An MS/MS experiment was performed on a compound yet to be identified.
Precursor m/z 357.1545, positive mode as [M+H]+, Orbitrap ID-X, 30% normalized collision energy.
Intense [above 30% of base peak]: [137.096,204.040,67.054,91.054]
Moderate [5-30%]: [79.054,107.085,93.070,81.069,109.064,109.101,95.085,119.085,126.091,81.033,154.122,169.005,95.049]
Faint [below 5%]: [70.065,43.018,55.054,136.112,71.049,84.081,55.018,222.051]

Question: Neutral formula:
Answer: C18H20N4O4
Question: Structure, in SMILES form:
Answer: c12c(C)cc(C(=O)NC3C4CCOC4C34CCC4)nc1[nH]c(=O)[nH]c2=O
